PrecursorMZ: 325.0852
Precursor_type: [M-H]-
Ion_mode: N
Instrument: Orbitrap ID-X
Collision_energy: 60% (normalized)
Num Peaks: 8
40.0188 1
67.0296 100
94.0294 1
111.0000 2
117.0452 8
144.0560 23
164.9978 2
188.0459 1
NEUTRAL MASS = 326.0934
PRECURSOR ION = C17H14ClN4O-
FORMULA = C17H15ClN4O
RDBE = 12
GROUPS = amide, benzene ring, pyridine, pyrazole, aryl chloride
SMILES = c1cc(C(C)NC(=O)c2ccc(-n3cccn3)nc2)ccc1Cl
